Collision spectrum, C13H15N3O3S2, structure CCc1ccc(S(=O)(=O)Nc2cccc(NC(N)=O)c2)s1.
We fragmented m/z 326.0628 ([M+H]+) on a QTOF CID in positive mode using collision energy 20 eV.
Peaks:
111.027 248
134.048 66
150.066 39
174.988 1000
198.034 58
245.075 264
309.036 33
326.064 49
CCS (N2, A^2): 177.7
